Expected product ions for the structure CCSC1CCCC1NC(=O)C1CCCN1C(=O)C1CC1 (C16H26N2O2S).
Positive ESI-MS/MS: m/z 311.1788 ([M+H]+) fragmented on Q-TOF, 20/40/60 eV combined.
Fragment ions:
```text
69.034[9]
70.065[72]
138.092[100]
166.087[57]
243.153[2]
311.179[6]
```
Ion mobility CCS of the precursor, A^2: 174.8
